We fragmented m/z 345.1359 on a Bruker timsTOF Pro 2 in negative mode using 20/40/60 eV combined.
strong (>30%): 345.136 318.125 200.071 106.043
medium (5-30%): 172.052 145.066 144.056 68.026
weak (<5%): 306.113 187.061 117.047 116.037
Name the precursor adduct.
[M-H]-
Which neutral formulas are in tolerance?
C20H18N4O2 (+0.6 ppm), C20H26OS2 (+1.9 ppm), C15H24FN2O4P (-7.5 ppm), C8H15F5N10 (+8.8 ppm); 72 CHNOPSFCl formulas within 10 ppm
From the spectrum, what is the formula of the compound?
C20H18N4O2
Deduced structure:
C#CCOc1ccc(CCNC(=O)c2cccc(-n3cncn3)c2)cc1
